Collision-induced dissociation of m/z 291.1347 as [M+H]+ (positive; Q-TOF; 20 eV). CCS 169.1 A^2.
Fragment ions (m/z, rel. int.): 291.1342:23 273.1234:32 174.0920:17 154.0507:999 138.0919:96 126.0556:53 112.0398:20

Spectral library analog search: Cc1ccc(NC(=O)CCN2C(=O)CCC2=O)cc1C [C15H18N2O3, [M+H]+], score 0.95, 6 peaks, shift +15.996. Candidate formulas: C8H18N8O2S (+0.3 ppm), C10H21F3N2O2S (-0.6 ppm), C15H18N2O4 (+2.6 ppm), C12H22ClF3O2 (+4.8 ppm), C15H18F4O (-6.7 ppm); 29 CHNOPSFCl formulas within 10 ppm. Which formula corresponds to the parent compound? C15H18N2O4. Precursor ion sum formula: C15H19N2O4+. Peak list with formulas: 273.1234 C15H17N2O3+; 154.0507 C7H8NO3+; 138.0919 C8H12NO+; 126.0556 C6H8NO2+. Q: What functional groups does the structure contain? amide; imide; methoxy; benzene ring. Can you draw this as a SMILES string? COc1ccc(C)cc1NC(=O)CCN1C(=O)CCC1=O.
